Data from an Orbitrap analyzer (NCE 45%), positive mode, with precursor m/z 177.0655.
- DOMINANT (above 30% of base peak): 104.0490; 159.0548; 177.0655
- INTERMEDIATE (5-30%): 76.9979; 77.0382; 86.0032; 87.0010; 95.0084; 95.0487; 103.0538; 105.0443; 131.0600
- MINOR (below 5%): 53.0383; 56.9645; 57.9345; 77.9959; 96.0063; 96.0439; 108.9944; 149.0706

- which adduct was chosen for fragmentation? [M+H]+
- Neutral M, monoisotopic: 176.0586
- formula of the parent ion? C9H9N2O2+
- Assigned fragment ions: 159.0548 C9H7N2O+, 131.0600 C8H7N2+, 77.0382 C6H5+
- What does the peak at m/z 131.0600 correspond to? C8H7N2+
- Neutral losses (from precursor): H2O (water) to 159.0548; CH2O2 (formic acid (or H2O + CO)) to 131.0600
- Can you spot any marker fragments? 77.0382 = phenyl
- Formula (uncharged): C9H8N2O2
- Note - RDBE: 7
- Present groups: carboxylic acid; benzene ring; pyrazole
- Resolved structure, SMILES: c1(C(=O)O)n[nH]c2ccc(C)cc12
